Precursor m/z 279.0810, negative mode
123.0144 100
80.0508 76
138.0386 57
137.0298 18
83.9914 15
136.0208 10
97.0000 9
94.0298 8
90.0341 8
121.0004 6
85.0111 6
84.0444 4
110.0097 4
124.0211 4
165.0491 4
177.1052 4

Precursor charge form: [M-H]-
Which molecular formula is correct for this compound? C13H16N2O3S
Formula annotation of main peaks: 138.0386 C7H8NS-; 123.0144 C6H5NS-; 80.0508 C5H6N-
What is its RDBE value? 7
Molecular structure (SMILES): O=C(O)C1CC1C(=O)N1CCCC(c2nccs2)C1
Instrument: Bruker timsTOF Pro 2
Energy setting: 60 eV
CCS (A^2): 170.2
